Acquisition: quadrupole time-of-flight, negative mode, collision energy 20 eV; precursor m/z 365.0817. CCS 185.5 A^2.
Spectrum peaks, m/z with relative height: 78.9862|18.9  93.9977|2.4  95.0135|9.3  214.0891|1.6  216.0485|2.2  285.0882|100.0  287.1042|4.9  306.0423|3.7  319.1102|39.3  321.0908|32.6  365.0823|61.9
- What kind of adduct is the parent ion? [M-H]-
- What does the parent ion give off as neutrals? CO2 (carbon dioxide) to 321.0908
- Suggest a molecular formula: C16H18N2O6S
- Structural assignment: S(C)(=O)(=O)NCc1ccc(C(=O)N(C)Cc2ccc(C(=O)O)cc2)o1
